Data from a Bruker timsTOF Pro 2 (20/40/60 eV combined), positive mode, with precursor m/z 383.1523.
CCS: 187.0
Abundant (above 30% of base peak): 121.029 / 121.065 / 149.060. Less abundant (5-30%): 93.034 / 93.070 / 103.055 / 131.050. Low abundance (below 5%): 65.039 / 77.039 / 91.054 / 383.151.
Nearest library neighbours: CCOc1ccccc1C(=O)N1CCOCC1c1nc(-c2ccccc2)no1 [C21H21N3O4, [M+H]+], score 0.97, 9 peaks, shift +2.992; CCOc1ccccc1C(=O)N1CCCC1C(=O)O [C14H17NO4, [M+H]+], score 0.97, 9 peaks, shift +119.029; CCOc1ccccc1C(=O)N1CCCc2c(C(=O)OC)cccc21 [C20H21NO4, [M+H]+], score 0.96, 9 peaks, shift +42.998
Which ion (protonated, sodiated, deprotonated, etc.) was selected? [M+H]+
Formula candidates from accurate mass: C13H19FN10OS (+0.6 ppm), C20H19FN4O3 (+2.4 ppm), C17H23FN4O3S (-6.5 ppm); 115 CHNOPSFCl formulas within 10 ppm
MolecularFormula: C20H19FN4O3
Write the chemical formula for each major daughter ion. 121.065 C8H9O+, 121.029 C7H5O2+, 103.055 C8H7+, 93.070 C7H9+, 93.034 C6H5O+, 91.054 C7H7+, 77.039 C6H5+
Candidate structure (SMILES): C1CC(c2nc(-c3ccc(F)cn3)no2)N(C(=O)c2ccccc2OCC)C1
Annotated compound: 2-{5-[1-(2-ethoxybenzoyl)pyrrolidin-2-yl]-1,2,4-oxadiazol-3-yl}-5-fluoropyridine
